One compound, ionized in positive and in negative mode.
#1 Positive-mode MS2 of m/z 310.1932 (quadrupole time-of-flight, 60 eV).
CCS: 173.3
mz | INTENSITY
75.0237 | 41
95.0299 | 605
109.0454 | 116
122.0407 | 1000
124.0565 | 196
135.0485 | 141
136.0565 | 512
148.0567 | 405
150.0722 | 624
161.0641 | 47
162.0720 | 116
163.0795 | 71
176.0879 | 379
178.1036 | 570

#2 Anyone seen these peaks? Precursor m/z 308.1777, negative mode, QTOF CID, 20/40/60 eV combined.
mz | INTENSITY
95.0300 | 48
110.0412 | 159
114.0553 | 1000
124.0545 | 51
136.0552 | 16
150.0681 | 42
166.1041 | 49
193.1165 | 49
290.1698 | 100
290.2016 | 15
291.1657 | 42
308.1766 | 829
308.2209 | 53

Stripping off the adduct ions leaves 309.1859 from 310.1932 as [M+H]+; 309.1850 from 308.1777 as [M-H]-.
1. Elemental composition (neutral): C16H24FN3O2
2. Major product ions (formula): from the [M+H]+ precursor, 178.1036 C11H13FN+; 150.0722 C9H9FN+; 136.0565 C8H7FN+; 122.0407 C7H5FN+; 95.0299 C6H4F+
3. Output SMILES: c1ccc(F)cc1N1CCCC(NC(=O)NC(CC)CO)C1
4. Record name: 1-[1-(3-fluorophenyl)piperidin-3-yl]-3-(1-hydroxybutan-2-yl)urea
